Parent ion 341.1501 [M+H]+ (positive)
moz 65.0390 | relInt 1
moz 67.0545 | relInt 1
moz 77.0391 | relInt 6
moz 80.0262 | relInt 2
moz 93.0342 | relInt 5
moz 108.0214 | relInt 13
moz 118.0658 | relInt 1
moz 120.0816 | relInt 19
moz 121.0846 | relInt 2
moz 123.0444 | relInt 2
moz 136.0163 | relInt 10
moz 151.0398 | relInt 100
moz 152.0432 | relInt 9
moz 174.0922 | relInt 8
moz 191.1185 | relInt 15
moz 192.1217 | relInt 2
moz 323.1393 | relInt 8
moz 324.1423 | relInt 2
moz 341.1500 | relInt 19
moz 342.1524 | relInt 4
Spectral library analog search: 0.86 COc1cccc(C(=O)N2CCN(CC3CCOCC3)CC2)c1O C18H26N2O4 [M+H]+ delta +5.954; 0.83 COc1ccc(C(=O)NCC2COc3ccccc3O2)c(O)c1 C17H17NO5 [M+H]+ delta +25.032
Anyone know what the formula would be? C19H20N2O4
The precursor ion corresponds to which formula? C19H21N2O4+
Key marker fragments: 77.0391 = phenyl
Number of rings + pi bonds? 11
Write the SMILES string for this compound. COc1cccc(C(=O)NC2CC(C)N(c3ccccc3)C2=O)c1O
MS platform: Bruker timsTOF Pro 2
CE: 20/40/60 eV combined
CCS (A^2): 180.5
